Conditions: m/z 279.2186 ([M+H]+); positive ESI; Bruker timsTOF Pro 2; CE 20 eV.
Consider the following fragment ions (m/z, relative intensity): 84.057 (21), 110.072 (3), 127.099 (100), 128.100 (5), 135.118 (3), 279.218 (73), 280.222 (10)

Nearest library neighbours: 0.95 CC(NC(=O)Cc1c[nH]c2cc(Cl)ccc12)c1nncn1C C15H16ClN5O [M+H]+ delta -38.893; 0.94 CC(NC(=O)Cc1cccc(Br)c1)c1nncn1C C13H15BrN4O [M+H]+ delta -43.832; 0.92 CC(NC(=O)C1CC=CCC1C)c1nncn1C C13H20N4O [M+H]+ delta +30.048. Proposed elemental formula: C15H26N4O. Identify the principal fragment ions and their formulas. 135.118 C10H15+; 127.099 C5H11N4+; 84.057 C3H6N3+. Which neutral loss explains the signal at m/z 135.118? C5H12N4O. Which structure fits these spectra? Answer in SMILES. CC(NC(=O)CC(C)C1CCCCC1)c1nncn1C.
